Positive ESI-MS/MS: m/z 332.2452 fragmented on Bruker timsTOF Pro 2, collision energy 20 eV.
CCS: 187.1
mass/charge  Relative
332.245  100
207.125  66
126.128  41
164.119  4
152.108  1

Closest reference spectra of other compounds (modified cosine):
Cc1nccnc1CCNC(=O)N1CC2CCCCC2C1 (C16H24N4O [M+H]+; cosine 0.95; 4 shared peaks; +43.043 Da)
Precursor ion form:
[M+H]+
Composition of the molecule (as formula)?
C18H29N5O
Best-matching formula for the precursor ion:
C18H30N5O+
Formula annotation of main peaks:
207.125 C10H15N4O+; 164.119 C9H14N3+; 126.128 C8H16N+
Translate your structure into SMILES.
Cn1cc(N2CCCC(NC(=O)N3CC4CCCCC4C3)C2)cn1
